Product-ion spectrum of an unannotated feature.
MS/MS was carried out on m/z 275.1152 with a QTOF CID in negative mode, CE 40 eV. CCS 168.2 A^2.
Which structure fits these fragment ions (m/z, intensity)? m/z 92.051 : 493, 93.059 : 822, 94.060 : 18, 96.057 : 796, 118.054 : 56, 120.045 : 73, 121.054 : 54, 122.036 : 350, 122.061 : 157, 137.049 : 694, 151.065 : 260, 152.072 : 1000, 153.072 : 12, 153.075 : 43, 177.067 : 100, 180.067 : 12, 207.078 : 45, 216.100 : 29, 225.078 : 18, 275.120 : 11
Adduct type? [M-H]-. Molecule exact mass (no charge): 276.1222. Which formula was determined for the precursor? C13H15N4O3-. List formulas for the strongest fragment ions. 152.072 C8H10NO2-; 122.036 C5H4N3O-; 96.057 C4H6N3-; 93.059 C6H7N-; 92.051 C6H6N-. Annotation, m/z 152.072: C8H10NO2-. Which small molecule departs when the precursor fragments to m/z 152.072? C5H5N3O. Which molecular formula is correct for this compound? C13H16N4O3. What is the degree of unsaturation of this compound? 8. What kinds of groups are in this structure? ester, amide, methoxy, pyrazole. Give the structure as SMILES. COC(=O)c1c(C)[nH]c(C(=O)Nc2c[nH]nc2C)c1C.
